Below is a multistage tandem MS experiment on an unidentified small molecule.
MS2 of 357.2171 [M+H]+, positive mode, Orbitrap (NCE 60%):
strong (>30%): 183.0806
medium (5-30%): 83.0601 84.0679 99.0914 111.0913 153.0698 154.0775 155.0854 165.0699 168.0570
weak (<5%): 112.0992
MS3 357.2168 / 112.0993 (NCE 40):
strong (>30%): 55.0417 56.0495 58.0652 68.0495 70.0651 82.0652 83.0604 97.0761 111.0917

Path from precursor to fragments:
C21H29N2O3+, minus C15H17O3 gives C6H12N2+
formula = C21H28N2O3
class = Benzenoids > Benzene and substituted derivatives > Diphenylethers
smiles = OCCOCCN1CCN(Cc2cccc(Oc3ccccc3)c2)CC1
